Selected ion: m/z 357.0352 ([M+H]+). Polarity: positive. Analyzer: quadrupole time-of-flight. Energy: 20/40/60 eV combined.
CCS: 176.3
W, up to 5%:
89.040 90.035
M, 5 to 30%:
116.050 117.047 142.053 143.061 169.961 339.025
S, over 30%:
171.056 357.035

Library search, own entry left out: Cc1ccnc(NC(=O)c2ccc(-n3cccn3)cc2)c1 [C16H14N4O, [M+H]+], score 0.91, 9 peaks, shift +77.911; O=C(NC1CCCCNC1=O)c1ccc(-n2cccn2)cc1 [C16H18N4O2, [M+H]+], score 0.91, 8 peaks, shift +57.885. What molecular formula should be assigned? C16H13BrN4O. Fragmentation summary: 339.025 C16H12BrN4+; 171.056 C10H7N2O+; 169.961 C6H5BrN+; 143.061 C9H7N2+; 142.053 C9H6N2+; 89.040 C7H5+. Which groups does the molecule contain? amide, benzene ring, pyridine, pyrazole, aryl bromide. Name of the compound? N-(5-bromo-3-methylpyridin-2-yl)-4-(1H-pyrazol-1-yl)benzamide. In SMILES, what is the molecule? c1(-n2cccn2)ccc(C(=O)Nc2ncc(Br)cc2C)cc1.
